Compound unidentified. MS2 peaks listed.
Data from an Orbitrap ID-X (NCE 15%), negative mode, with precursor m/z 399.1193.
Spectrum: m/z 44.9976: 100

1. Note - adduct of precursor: [M+HCOO]-
2. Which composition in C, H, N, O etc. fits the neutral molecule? C19H18N2O5
3. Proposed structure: Cc1noc2cc(OCC(O)COc3ccc4c(C)noc4c3)ccc12
